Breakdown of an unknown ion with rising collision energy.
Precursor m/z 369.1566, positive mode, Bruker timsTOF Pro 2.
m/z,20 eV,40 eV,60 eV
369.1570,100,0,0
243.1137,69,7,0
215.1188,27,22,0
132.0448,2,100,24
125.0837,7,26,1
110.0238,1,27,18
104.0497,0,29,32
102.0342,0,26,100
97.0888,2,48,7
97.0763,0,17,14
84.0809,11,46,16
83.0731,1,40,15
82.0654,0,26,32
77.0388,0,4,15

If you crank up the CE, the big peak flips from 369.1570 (C19H21N4O4+) to 102.0342 (C7H4N+).
{"adduct": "[M+H]+", "formula": "C19H20N4O4", "smiles": "Cc1cc(C(=O)NC2CCN(C(=O)COc3ccc(C#N)cc3)CC2)no1"}
